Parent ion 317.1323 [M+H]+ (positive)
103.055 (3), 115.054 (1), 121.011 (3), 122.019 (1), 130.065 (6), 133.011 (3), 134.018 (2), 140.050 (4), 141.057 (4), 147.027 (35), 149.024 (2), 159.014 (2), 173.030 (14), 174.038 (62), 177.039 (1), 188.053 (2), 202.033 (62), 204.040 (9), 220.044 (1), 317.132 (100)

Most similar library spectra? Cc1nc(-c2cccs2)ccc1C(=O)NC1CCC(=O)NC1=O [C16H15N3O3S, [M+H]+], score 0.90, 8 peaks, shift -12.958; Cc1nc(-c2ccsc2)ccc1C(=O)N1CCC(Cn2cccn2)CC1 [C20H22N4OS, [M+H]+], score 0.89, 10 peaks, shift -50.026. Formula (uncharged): C17H20N2O2S. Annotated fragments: 202.033 C11H8NOS+; 174.038 C10H8NS+; 173.030 C10H7NS+. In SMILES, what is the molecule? c1cc(-c2cccs2)nc(C)c1C(=O)N(C)CC(O)C1CC1. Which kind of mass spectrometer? Bruker timsTOF Pro 2. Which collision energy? stepped 20/40/60 eV. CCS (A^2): 178.5.
